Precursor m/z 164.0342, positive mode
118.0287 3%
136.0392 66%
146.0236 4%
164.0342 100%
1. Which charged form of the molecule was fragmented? [M+H]+
2. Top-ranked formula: C8H5NO3
3. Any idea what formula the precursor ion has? C8H6NO3+
4. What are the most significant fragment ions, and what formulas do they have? 146.0236 C8H4NO2+; 136.0392 C7H6NO2+
5. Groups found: carboxylic acid, pyridine, furan
6. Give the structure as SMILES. o1ccc2c(C(=O)O)nccc12
7. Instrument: Orbitrap ID-X
8. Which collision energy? NCE 20%
